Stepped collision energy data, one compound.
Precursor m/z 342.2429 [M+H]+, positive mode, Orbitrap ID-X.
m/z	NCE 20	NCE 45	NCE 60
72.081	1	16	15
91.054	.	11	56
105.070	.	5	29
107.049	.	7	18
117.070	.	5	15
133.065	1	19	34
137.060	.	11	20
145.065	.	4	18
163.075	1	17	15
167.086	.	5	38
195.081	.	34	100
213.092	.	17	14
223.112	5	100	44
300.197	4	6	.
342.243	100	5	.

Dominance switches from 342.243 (C22H32NO2+) to 195.081 (C14H11O+) across the collision energy range.
fragments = 223.112 C16H15O+, 213.092 C14H13O2+, 195.081 C14H11O+, 167.086 C13H11+, 163.075 C10H11O2+, 145.065 C10H9O+, 137.060 C8H9O2+, 133.065 C9H9O+
formula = C22H31NO2
name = Desfesoterodine
smiles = CC(C)N(CCC(c1ccccc1)c1cc(CO)ccc1O)C(C)C
